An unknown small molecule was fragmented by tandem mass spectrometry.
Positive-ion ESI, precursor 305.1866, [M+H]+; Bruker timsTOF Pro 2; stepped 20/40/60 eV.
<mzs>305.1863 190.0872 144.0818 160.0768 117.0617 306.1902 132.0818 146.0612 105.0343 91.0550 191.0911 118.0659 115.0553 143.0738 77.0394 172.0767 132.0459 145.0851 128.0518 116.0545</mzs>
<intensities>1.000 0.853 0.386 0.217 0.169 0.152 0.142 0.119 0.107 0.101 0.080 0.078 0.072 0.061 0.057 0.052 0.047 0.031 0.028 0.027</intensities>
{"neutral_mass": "304.1787", "precursor_ion": "C17H25N2O3+", "fragments": "190.0872 C11H12NO2+, 160.0768 C10H10NO+, 146.0612 C9H8NO+, 144.0818 C10H10N+, 143.0738 C10H9N+, 132.0818 C9H10N+, 115.0553 C9H7+, 105.0343 C7H5O+", "diagnostic_ions": "105.0343 = benzoyl, 77.0394 = phenyl", "formula": "C17H24N2O3", "rdbe": "7", "groups": "amide, aniline nitrogen, benzene ring, morpholine", "smiles": "O1CCCC1CCNC(=O)c1ccccc1N1CCOCC1"}
